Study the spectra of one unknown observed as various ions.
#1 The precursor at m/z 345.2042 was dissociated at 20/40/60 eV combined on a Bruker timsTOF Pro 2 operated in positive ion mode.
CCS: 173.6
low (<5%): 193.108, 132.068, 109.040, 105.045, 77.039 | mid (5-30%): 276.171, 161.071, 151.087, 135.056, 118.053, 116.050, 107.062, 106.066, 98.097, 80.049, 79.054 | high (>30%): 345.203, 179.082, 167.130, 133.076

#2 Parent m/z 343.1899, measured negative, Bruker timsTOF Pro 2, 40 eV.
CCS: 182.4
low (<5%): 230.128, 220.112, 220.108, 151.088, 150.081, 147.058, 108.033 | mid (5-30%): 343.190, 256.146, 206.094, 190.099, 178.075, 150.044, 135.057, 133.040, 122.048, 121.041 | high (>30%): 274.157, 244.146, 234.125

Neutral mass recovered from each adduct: 344.1969 from 345.2042 as [M+H]+, 344.1972 from 343.1899 as [M-H]-.
Question: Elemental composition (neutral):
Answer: C17H24N6O2
Question: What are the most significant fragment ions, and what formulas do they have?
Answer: from the [M+H]+ precursor, 179.082 C9H11N2O2+; 167.130 C8H15N4+; 133.076 C8H9N2+; 106.066 C7H8N+; 98.097 C6H12N+
Question: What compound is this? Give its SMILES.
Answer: O=C(c1c[nH]nc1C1CCOCC1)N1CCCC(Cn2ccnn2)C1
